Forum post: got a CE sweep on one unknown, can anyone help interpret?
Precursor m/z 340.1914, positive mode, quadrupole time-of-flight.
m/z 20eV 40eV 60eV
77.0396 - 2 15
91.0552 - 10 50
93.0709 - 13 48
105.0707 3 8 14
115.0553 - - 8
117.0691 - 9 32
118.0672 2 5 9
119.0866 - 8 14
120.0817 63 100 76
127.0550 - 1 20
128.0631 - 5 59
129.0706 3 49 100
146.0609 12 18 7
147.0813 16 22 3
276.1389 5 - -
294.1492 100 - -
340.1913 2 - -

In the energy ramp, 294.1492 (C19H20NO2+) starts as the base peak and 129.0706 (C10H9+) ends as it.
Ion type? [M+H]+
Molecular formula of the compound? C21H25NO3
Tentative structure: CCOCc1ccccc1CNC(=O)C1(O)CCc2ccccc2C1
Identified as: N-{[2-(ethoxymethyl)phenyl]methyl}-2-hydroxy-1,2,3,4-tetrahydronaphthalene-2-carboxamide
